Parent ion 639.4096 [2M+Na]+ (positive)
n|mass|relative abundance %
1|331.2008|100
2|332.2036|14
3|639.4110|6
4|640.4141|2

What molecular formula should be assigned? C17H28N2O3
MS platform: Bruker timsTOF Pro 2
Collision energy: 20/40/60 eV combined
Collision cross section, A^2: 247.3
